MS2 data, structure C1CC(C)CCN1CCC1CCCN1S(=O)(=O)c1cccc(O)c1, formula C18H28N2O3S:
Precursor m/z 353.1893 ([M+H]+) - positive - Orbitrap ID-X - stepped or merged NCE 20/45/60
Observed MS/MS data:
|m/z (Th)|rel_int|ion|
|:---|:---|:---|
|44.050|9|C2H6N+|
|69.070|5|C5H9+|
|70.065|42|C4H8N+|
|93.034|2|C6H5O+|
|96.081|5|C6H10N+|
|97.089|6|C6H11N+|
|98.096|8|C6H12N+|
|111.044|15||
|112.112|100|C7H14N+|
|121.040|3||
|156.996|17|C6H5O3S+|
|186.022|2|C7H8NO3S+|
|200.038|9|C8H10NO3S+|
|226.054|38|C10H12NO3S+|
|254.085|8|C12H16NO3S+|
|353.190|94|C18H29N2O3S+|
